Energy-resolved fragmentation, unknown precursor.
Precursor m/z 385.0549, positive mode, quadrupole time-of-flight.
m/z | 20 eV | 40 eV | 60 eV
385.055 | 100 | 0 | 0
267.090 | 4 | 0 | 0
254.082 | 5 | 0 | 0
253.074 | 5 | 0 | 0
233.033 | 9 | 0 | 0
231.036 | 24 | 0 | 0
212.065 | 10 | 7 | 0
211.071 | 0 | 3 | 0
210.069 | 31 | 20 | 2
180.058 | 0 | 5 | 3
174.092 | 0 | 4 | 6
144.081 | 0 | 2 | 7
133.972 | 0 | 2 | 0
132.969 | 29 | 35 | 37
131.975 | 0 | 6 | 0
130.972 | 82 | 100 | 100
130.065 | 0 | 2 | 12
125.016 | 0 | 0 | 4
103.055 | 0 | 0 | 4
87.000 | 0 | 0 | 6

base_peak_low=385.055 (C17H19Cl2N2O2S+); base_peak_high=130.972 (C5H4ClS+)
How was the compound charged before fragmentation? [M+H]+. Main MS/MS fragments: 231.036 C9H12ClN2OS+, 210.069 C11H13ClNO+, 130.972 C5H4ClS+, 130.065 C9H8N+. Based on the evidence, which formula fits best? C17H18Cl2N2O2S. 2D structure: O=C(CN1CCOC(c2ccccc2Cl)C1)NCc1ccc(Cl)s1.
